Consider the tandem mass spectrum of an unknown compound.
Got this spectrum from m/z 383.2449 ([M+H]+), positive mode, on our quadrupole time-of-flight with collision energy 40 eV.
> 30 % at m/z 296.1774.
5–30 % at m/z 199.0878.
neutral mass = 382.2369
precursor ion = C22H31N4O2+
fragments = 296.1774 C18H22N3O+, 199.0878 C12H11N2O+
neutral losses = C4H9NO (morpholine) to 296.1774
formula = C22H30N4O2
rdbe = 10
groups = amide, tertiary amine, benzene ring, piperidine, morpholine, pyrazole
name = 4-({1-[5-methyl-1-(2-methylphenyl)-1H-pyrazole-4-carbonyl]piperidin-2-yl}methyl)morpholine
smiles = Cc1ccccc1-n1ncc(C(=O)N2CCCCC2CN2CCOCC2)c1C
